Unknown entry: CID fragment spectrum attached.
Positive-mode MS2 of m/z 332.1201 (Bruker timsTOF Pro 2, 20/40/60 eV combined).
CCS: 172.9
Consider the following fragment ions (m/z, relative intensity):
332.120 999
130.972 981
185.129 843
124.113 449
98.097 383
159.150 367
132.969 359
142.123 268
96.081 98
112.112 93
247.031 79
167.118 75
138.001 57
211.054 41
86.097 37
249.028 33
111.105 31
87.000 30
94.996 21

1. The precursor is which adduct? [M+H]+
2. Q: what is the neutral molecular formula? C14H22ClN3O2S
3. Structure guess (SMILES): O=C(NCc1ccc(Cl)s1)NCC(O)CN1CCCCC1
